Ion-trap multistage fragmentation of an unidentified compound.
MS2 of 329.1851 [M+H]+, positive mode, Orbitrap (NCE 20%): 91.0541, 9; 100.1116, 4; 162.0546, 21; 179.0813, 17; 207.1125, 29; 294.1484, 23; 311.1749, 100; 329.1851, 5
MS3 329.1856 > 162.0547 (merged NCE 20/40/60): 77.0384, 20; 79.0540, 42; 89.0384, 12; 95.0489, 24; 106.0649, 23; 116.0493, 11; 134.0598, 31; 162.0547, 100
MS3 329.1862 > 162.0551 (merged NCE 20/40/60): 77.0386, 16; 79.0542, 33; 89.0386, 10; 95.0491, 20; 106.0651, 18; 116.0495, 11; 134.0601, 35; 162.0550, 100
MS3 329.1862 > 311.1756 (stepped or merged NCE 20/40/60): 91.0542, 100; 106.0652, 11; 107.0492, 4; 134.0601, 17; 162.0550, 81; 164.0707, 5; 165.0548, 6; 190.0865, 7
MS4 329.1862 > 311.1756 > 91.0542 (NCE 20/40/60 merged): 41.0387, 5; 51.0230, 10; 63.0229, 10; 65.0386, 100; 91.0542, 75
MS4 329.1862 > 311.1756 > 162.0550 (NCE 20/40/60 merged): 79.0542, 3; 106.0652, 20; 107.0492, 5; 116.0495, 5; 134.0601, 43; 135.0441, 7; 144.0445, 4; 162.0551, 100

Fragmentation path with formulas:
C19H25N2O3+ -(C10H17NO)-> C9H8NO2+
C19H25N2O3+ -(C10H17NO)-> C9H8NO2+
C19H25N2O3+ -(H2O)-> C19H23N2O2+ -(C12H16N2O2)-> C7H7+
C19H25N2O3+ -(H2O)-> C19H23N2O2+ -(C10H15N)-> C9H8NO2+
1. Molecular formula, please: C19H24N2O3
2. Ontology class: Benzene and substituted derivatives / Benzoic acids and derivatives
3. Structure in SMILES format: c1ccccc1CCC(C)NCC(O)c1ccc(O)c(C(N)=O)c1
4. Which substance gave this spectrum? labetalol
